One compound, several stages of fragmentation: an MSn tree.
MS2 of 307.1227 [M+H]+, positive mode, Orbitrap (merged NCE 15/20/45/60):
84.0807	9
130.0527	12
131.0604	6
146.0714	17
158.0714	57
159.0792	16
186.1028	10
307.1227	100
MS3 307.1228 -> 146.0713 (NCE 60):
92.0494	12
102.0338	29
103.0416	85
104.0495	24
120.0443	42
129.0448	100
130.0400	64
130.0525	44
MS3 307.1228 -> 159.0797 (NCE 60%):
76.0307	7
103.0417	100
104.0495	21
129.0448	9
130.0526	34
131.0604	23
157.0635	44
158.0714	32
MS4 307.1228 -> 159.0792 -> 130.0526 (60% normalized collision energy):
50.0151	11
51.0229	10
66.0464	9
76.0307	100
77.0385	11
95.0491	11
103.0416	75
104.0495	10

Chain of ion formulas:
C14H19N4O2S+ -(C6H11NO2S)-> C8H8N3+
C14H19N4O2S+ -(C5H10NO2S)-> C9H9N3+ -(CH3N)-> C8H6N2+
Question: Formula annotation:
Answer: C14H18N4O2S
Question: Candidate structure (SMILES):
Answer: CS(=O)(=O)N1CCC(CNc2ncnc3ccccc23)C1
